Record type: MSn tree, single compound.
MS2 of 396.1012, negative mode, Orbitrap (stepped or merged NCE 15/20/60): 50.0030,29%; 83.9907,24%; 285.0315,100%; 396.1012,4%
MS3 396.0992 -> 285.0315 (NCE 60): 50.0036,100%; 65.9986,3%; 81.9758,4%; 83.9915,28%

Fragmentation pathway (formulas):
C18H17F3N3O2S- -(C6H9NO)-> C12H8F3N2OS-
1. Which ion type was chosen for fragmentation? [M-H]-
2. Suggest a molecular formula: C18H18F3N3O2S
3. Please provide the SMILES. O=C(NCc1cccc(C(F)(F)F)c1)c1csc(C(=O)NC2CCCC2)n1
4. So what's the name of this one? N2-CYCLOPENTYL-N4-{[3-(TRIFLUOROMETHYL)PHENYL]METHYL}-1,3-THIAZOLE-2,4-DICARBOXAMIDE
